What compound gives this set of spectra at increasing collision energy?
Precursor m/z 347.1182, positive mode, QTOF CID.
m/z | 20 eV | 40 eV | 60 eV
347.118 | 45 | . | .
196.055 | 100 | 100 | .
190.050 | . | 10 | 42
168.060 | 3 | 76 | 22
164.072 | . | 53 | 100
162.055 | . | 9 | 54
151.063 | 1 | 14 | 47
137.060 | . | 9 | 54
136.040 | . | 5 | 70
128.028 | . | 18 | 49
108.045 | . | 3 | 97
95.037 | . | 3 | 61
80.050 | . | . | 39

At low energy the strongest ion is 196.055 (C8H10N3OS+), but at high energy 164.072 (C9H10NO2+) outgrows it.
1. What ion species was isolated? [M+H]+
2. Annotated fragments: 196.055 C8H10N3OS+, 190.050 C10H8NO3+, 168.060 C7H10N3S+, 164.072 C9H10NO2+, 162.055 C9H8NO2+, 137.060 C8H9O2+, 136.040 C7H6NO2+, 128.028 C4H6N3S+
3. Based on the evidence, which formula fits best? C16H18N4O3S
4. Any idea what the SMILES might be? c1(NC(=O)CSc2nnc(C)n2CC=C)ccc2c(c1)OCCO2
5. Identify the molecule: N-(2,3-dihydro-1,4-benzodioxin-6-yl)-2-{[5-methyl-4-(prop-2-en-1-yl)-4H-1,2,4-triazol-3-yl]sulfanyl}acetamide
